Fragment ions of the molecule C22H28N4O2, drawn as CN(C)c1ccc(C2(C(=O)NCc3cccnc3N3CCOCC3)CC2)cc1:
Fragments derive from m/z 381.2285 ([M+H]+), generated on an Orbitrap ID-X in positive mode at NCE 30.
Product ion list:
- SMALL: 149.1073 [C9H13N2+]
- MEDIUM: 217.1338 [C13H17N2O+]
- LARGE: 177.1023 [C10H13N2O+] 165.1023 [C9H13N2O+] 160.1120 [C11H14N+]
